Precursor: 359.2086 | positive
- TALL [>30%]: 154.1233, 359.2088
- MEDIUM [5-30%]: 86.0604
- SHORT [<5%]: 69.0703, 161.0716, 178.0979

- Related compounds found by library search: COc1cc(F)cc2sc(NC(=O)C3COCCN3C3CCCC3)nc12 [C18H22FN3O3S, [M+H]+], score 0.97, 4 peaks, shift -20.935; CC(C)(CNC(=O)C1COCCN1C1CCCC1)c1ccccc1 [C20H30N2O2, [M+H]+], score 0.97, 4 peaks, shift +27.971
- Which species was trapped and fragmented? [M+H]+
- Exact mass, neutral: 358.2005
- What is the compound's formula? C19H26N4O3
- Composition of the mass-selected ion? C19H27N4O3+
- Fragment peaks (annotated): 161.0716 C9H9N2O+; 154.1233 C9H16NO+; 86.0604 C4H8NO+
- SMILES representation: O=C(NCCn1c(=O)[nH]c2ccccc21)C1COCCN1CC1CCC1
- MS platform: Bruker timsTOF Pro 2
- Energy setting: 20/40/60 eV combined
- CCS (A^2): 189.6
